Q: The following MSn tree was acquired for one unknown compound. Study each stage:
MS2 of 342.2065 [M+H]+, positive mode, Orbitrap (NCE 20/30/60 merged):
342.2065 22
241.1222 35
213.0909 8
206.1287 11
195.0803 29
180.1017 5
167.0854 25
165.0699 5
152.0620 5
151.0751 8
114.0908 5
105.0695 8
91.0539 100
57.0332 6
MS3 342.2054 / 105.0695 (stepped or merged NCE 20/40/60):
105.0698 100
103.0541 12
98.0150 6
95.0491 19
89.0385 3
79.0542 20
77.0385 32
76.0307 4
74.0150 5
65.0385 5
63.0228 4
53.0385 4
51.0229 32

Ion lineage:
C21H28NO3+, minus C13H19NO3 gives C8H9+
Top-ranked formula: C21H27NO3. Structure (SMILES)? CCOc1cccc(CNCC2CCCO2)c1OCc1ccccc1.
